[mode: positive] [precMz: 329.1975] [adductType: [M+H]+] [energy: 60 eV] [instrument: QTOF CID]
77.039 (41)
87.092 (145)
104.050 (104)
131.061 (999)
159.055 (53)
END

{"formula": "C18H24N4O2", "groups": "amide; tertiary amine; benzene ring; piperazine", "smiles": "CC(C)(C)N1CCN(C(=O)Cn2c(=O)cnc3ccccc32)CC1"}
